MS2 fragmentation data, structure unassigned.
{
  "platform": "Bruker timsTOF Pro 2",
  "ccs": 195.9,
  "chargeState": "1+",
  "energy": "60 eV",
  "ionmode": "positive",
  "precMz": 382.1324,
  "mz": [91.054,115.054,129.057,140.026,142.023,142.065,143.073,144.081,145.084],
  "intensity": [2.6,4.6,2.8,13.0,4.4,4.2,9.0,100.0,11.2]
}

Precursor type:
[M+H]+
Which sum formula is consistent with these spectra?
C21H20ClN3O2
Elucidated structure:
Cc1ccc2c(CC(=O)NC3CCN(c4ccc(Cl)cc4)C3=O)c[nH]c2c1
